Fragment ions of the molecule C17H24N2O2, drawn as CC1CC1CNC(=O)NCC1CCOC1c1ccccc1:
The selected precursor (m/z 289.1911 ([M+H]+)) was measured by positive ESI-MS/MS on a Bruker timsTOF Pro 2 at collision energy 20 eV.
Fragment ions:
85.040(236), 117.071(43), 128.062(53), 129.102(177), 131.086(29), 141.103(1000), 143.086(483), 161.096(115), 178.123(43), 221.128(27), 289.192(232)
